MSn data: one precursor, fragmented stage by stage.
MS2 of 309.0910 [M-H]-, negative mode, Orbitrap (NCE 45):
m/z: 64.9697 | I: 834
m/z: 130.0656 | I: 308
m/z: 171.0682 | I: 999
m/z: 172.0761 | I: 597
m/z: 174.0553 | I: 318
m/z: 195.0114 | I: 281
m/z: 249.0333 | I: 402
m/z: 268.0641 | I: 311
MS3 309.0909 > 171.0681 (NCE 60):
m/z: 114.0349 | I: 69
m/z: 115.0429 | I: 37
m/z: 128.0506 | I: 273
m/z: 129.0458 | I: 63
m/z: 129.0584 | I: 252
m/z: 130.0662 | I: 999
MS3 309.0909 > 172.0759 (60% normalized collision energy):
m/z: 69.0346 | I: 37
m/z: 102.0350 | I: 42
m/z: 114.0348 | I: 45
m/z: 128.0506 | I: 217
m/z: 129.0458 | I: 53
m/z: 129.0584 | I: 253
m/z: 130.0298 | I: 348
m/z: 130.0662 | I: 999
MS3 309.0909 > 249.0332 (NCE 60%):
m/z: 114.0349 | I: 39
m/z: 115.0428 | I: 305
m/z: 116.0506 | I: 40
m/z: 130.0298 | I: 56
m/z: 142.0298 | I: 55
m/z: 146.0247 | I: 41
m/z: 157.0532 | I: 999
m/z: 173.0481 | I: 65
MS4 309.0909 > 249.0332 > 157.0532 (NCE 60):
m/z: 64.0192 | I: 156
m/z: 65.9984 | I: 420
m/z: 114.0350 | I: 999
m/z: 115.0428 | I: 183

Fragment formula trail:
C14H17N2O4S- -(C3H8NO3S)-> C11H9NO-
C14H17N2O4S- -(C3H7NO3S)-> C11H10NO-
C14H17N2O4S- -(C3H8O)-> C11H9N2O3S- -(CH2NO2S)-> C10H7NO-
Q: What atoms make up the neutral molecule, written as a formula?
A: C14H18N2O4S
Q: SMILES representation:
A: Cc1noc(C)c1-c1ccc(S(=O)(=O)NCCOC)cc1
Q: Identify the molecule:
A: 4-(3,5-DIMETHYL-1,2-OXAZOL-4-YL)-N-(2-METHOXYETHYL)BENZENE-1-SULFONAMIDE
